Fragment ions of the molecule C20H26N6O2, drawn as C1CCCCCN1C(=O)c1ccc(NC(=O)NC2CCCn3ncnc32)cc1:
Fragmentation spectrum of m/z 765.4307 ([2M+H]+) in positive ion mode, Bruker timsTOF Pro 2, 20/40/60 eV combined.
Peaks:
# Intense (>30%)
383.2197
# Moderate (5-30%)
122.0719; 139.0983; 219.1499
# Faint (<5%)
765.4329
Ion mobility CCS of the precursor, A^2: 286.1
